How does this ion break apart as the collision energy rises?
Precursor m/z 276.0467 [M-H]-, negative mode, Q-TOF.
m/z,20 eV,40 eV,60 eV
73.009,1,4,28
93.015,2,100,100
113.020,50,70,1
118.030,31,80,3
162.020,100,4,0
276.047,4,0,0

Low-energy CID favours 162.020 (C8H4NO3-), whereas high-energy CID favours 93.015 (C6H2F-).
Formula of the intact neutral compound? C14H9F2NO3. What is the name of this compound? 4-(2,6-difluorobenzamido)benzoic acid. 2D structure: O=C(O)c1ccc(NC(=O)c2c(F)cccc2F)cc1.
